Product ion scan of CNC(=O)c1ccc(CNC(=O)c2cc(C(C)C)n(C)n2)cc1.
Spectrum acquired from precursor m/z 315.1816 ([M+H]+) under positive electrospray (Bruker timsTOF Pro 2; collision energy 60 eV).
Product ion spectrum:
  mz 77.0385 intensity 8 = C6H5+
  mz 90.0465 intensity 14 = C7H6+
  mz 91.0547 intensity 12 = C7H7+
  mz 107.0497 intensity 7 = C7H7O+
  mz 108.0685 intensity 34 = C6H8N2+
  mz 120.0811 intensity 100 = C8H10N+
  mz 136.0637 intensity 26 = C7H8N2O+
  mz 151.0869 intensity 64 = C8H11N2O+
CCS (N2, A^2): 188.3
